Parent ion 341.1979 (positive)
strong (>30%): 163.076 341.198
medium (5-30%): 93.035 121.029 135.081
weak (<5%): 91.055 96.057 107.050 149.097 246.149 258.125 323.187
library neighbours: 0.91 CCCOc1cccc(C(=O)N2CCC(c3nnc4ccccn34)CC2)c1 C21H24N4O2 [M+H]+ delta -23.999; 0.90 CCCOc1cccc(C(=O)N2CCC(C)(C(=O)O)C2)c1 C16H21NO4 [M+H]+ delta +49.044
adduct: [M+H]+
neutral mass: 340.1899
candidate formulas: C19H24N4O2 (+2.1 ppm), C14H30FN2O4P (-6.2 ppm), C12H29FN6S2 (+8.0 ppm), C13H29ClN4O4 (+8.5 ppm), C14H22F2N8 (-8.6 ppm); 39 CHNOPSFCl formulas within 10 ppm
formula: C19H24N4O2
rdbe: 10
groups: amide; benzene ring; piperidine
smiles: CCCOc1cccc(C(=O)N2CCC(Nc3cccnn3)CC2)c1
instrument: Bruker timsTOF Pro 2
collision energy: stepped 20/40/60 eV
ccs: 185.4
